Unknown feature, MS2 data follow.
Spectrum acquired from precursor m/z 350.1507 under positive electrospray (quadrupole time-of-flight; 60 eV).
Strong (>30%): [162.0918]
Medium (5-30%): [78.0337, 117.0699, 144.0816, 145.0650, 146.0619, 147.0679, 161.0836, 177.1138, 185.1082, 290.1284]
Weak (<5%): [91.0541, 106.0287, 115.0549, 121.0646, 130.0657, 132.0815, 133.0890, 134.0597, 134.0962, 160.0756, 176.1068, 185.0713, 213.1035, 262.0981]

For [M+H]+ the neutral molecule weighs 350.1507 - 1.0073 = 349.1434.
64 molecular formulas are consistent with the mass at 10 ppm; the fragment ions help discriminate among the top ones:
C13H19N9OS +0.3 ppm, 100%
C20H19N3O3 +2.2 ppm, 100%
C18H24NO4P -2.5 ppm, 100%
Tied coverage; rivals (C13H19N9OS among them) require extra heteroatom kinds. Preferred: C20H19N3O3, +2.2 ppm, RDBE 13.
Subformula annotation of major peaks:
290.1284 C18H16N3O+, loss of C2H4O2
162.0918 C10H12NO+, loss of C10H8N2O2
161.0836 C10H11NO+, loss of C10H9N2O2
147.0679 C9H9NO+, loss of C11H11N2O2
146.0619 C9H8NO+, loss of C11H12N2O2
145.0650 C10H9O+, loss of C10H11N3O2
144.0816 C10H10N+, loss of C10H10N2O3
117.0699 C9H9+, loss of C11H11N3O3
78.0337 C5H4N+, loss of C15H16N2O3
Structure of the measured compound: 8-methoxy-5-methyl-1-[5-(pyridin-3-yl)-1,2-oxazole-3-carbonyl]-1,2,3,4-tetrahydroquinoline, C20H19N3O3, COc1ccc(C)c2c1N(C(=O)c1cc(-c3cccnc3)on1)CCC2.
